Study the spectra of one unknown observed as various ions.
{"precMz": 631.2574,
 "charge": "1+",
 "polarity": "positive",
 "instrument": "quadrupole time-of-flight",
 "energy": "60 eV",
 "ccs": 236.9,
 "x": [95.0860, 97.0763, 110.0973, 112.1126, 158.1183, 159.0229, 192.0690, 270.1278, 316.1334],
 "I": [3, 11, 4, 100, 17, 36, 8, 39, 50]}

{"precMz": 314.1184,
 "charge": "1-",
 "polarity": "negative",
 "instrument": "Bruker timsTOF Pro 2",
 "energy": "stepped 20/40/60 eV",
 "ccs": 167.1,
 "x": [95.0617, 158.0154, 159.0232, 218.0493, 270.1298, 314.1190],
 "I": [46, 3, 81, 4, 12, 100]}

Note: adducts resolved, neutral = 315.1251 from 631.2574 as [2M+H]+, 315.1257 from 314.1184 as [M-H]-.
Proposed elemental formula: C13H21N3O4S
Top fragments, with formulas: from the [2M+H]+ precursor, 192.0690 C7H14NO3S+; 158.1183 C8H16NO2+; 112.1126 C7H14N+; 110.0973 C7H12N+; 97.0763 C5H9N2+
Enter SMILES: Cc1n[nH]c(C)c1S(=O)(=O)N1CCCCCCC1C(=O)O
